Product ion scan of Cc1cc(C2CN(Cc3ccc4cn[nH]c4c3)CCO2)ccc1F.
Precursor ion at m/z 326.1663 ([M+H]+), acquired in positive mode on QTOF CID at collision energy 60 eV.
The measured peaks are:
77.0388:271[C6H5+] 102.0472:35 103.0546:113[C8H7+] 104.0508:122 105.0481:24 131.0609:999[C8H7N2+]
